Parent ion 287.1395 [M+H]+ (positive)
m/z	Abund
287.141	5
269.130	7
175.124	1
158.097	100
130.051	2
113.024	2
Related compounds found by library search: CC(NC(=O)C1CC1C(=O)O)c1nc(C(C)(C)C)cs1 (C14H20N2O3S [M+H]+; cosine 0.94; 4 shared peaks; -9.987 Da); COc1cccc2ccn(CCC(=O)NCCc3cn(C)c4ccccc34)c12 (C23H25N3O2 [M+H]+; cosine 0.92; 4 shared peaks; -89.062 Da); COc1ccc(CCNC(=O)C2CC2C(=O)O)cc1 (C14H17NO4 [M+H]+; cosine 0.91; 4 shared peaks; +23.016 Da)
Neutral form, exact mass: 286.1317
Candidate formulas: C9H24ClN4O2P (-1.1 ppm), C16H18N2O3 (+1.7 ppm), C11H18F4N2O2 (+6.2 ppm); 31 CHNOPSFCl formulas within 10 ppm
Which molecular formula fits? C16H18N2O3
Annotate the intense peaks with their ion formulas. 269.130 C16H17N2O2+; 158.097 C11H12N+
Compound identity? 2-{[2-(4-methyl-1H-indol-3-yl)ethyl]carbamoyl}cyclopropane-1-carboxylic acid
Proposed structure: Cc1cccc2[nH]cc(CCNC(=O)C3CC3C(=O)O)c12
Instrument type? Bruker timsTOF Pro 2
Energy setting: 20 eV
Collision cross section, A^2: 164.3
